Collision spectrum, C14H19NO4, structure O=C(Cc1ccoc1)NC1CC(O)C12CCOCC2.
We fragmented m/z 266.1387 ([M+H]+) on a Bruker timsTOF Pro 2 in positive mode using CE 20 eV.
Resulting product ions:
30-100%: 123.0813 [C8H11O+] 140.1077 [C8H14NO+] 266.1392 [C14H20NO4+]
5-30%: 81.0343 [C5H5O+] 93.0707 [C7H9+] 95.0863 [C7H11+] 105.0708 [C8H9+] 109.0293 [C6H5O2+] 122.0973 [C8H12N+] 126.0558 [C6H8NO2+] 218.1186 [C13H16NO2+] 248.1287 [C14H18NO3+]
Ion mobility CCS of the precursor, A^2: 157.1
